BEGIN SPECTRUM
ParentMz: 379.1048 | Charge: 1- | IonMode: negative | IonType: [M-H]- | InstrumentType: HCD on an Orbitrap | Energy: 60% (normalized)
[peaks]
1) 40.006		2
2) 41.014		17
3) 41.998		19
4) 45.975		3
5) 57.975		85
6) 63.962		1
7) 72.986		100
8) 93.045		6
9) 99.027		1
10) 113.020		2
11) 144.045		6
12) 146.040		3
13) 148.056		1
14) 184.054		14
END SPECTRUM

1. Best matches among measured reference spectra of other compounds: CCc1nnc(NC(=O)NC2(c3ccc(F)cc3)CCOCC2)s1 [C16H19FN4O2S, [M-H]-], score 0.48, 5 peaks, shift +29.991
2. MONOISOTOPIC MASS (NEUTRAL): 380.1119
3. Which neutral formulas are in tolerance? C17H18F2N4O2S (+0.6 ppm), C12H21F4N2O5P (-0.9 ppm), C14H25ClF3O4P (-2.7 ppm), C11H21Cl2F3N6O (+3.9 ppm), C12H18F6N4OS (+4.0 ppm); 71 CHNOPSFCl formulas within 5 ppm
4. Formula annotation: C17H18F2N4O2S
5. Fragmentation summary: 41.998 CNO-; 41.014 CHN2-
6. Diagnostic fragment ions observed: 41.998 = cyanate
7. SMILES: O=C(Nc1nnc(C2CCOCC2)s1)NC1CC1c1c(F)cccc1F
